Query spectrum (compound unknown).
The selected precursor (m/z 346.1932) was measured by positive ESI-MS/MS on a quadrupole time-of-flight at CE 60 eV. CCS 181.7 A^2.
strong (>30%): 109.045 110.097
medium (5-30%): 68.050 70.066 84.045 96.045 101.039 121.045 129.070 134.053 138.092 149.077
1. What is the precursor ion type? [M+H]+
2. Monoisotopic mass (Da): 345.1853
3. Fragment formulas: 121.045 C8H6F+; 110.097 C7H12N+; 109.045 C7H6F+; 96.045 C5H6NO+; 84.045 C4H6NO+
4. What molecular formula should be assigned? C19H24FN3O2
5. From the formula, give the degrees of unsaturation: 9
6. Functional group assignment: lactam, urea, benzene ring, aryl fluoride
7. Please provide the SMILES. CC1CC1N1CC(NC(=O)NC2(c3cccc(F)c3)CCC2)CC1=O
8. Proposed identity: 3-[1-(3-fluorophenyl)cyclobutyl]-1-[1-(2-methylcyclopropyl)-5-oxopyrrolidin-3-yl]urea
